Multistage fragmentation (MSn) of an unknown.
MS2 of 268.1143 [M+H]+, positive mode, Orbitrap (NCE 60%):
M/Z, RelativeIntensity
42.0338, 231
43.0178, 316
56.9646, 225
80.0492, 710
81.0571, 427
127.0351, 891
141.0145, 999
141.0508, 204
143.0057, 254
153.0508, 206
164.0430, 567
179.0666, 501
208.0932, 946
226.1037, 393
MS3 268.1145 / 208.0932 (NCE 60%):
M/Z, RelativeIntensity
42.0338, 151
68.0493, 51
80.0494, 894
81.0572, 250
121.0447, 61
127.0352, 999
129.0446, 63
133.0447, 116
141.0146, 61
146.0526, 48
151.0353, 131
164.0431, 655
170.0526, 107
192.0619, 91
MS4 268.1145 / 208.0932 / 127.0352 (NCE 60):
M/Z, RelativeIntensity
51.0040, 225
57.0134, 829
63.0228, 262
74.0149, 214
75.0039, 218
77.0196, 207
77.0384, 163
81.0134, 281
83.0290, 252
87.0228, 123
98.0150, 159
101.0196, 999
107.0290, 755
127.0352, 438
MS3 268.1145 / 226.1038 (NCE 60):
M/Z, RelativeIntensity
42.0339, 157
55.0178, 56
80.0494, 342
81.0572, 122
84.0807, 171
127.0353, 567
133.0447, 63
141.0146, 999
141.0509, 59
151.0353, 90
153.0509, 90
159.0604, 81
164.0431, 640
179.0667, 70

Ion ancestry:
C14H16F2NO2+, minus C2H4O2 gives C12H12F2N+, minus C5H7N gives C7H5F2+
C14H16F2NO2+, minus C2H2O gives C12H14F2NO+
1. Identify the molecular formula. C14H15F2NO2
2. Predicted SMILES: CC(=O)N1CCC(C(=O)c2ccc(F)cc2F)CC1
